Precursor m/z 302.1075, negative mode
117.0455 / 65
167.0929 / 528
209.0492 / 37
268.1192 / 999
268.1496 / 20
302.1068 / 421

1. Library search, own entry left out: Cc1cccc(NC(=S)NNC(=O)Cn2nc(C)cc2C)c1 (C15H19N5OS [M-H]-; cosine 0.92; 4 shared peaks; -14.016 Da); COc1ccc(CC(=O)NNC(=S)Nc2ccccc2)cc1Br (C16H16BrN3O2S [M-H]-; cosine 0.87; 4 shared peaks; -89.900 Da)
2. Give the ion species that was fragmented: [M-H]-
3. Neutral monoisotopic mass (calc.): 303.1154
4. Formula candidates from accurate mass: C14H17N5OS (-2.0 ppm), C8H16F3N5O4 (-2.2 ppm), C9H17F4N5S (+2.3 ppm), C13H21NO5S (+2.4 ppm), C15H18N3O2P (+3.7 ppm); 16 CHNOPSFCl formulas within 5 ppm
5. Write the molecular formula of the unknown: C14H17N5OS
6. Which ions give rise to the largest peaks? 209.0492 C8H9N4OS-, 167.0929 C7H11N4O-, 117.0455 C7H5N2-
7. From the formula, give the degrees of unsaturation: 9
8. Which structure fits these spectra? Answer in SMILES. Cc1cnn(CCC(=O)NNC(=S)Nc2ccccc2)c1
9. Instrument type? Orbitrap ID-X
10. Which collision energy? 15% (normalized)
